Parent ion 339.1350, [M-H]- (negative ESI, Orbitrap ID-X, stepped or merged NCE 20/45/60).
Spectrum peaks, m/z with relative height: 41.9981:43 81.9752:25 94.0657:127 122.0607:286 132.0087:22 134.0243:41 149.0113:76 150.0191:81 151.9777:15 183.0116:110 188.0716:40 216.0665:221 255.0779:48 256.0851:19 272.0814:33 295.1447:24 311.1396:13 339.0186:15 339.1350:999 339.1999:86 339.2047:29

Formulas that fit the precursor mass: C19H20N2O4 (-0.1 ppm), C13H21N6O3P (+2.9 ppm), C13H26Cl2N4O2 (-3.0 ppm), C9H22Cl2N10 (+4.9 ppm); 31 CHNOPSFCl formulas within 5 ppm. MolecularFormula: C19H20N2O4. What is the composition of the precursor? C19H19N2O4-. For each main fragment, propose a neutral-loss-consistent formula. 216.0665 C12H10NO3-; 122.0607 C7H8NO-; 94.0657 C6H8N-. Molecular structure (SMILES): C(C)c1cc(C(=O)Nc2ccc3c(c2)OC2(CCCC2)O3)cc(=O)[nH]1.
